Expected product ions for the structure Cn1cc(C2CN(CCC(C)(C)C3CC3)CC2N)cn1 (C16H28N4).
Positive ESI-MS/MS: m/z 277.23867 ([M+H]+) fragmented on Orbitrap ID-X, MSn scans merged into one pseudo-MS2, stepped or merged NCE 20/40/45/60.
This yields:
ABUNDANT (> 30 %): 277.23880 [C16H29N4+]. LESS ABUNDANT (5–30 %): 55.05410 [C4H7+], 69.06968 [C5H9+], 95.06024 [C5H7N2+], 121.07597 [C7H9N2+], 150.10244 [C8H12N3+], 179.12912 [C9H15N4+], 260.21203 [C16H26N3+].
